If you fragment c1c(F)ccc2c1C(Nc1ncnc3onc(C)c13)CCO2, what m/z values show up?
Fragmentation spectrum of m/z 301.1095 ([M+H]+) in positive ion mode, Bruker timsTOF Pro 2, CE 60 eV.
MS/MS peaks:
[77.0397,35]
[79.0300,22]
[95.0297,5] = C6H4F+
[97.0448,4] = C6H6F+
[102.0472,4]
[103.0551,100]
[107.0248,64]
[109.0455,4] = C7H6F+
[123.0614,33] = C8H8F+
[133.0457,4] = C9H6F+
[151.0568,8] = C9H8FO+
